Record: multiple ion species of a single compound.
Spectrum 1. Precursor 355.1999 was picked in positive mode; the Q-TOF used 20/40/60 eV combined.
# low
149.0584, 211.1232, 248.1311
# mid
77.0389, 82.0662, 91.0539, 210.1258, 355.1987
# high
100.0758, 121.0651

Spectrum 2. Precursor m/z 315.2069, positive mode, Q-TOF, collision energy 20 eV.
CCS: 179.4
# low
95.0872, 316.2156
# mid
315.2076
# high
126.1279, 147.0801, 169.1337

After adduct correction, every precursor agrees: 332.2107 from 355.1999 as [M+Na]+, 332.2102 from 315.2069 as [M+H-H2O]+.
Q: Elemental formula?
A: C19H28N2O3
Q: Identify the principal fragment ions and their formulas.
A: from the [M+Na]+ precursor, 121.0651 C8H9O+; 100.0758 C5H10NO+; 91.0539 C7H7+; 82.0662 C5H8N+; 77.0389 C6H5+
Q: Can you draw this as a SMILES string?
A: N1(C(=O)NC2CCc3c(OC)cccc32)CC(C)(C)OC(C)(C)C1
Q: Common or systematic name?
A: N-(4-methoxy-2,3-dihydro-1H-inden-1-yl)-2,2,6,6-tetramethylmorpholine-4-carboxamide
